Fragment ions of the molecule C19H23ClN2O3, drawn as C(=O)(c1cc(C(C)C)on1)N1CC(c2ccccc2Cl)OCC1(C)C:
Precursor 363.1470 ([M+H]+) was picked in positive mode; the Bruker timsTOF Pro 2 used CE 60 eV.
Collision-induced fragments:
89.039	5
91.055	2
101.039	4
102.047	6
116.050	2
117.058	15
125.016	34
126.035	3
127.043	3
137.017	5
138.055	100
152.027	9
156.066	6
162.012	13
180.022	3
192.045	2
Ion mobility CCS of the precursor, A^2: 270.2
